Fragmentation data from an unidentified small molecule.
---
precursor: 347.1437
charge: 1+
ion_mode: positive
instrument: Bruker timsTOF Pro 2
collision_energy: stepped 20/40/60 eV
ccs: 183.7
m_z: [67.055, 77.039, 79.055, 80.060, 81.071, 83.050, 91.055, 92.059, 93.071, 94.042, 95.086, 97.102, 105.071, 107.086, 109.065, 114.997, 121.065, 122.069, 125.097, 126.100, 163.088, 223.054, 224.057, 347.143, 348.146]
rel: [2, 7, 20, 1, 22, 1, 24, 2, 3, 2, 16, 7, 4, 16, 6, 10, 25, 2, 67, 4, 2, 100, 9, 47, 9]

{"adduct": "[M+H]+", "formula": "C18H22N2O3S", "smiles": "COc1ccccc1Cc1nnc(SCC23CCCC2CCO3)o1"}
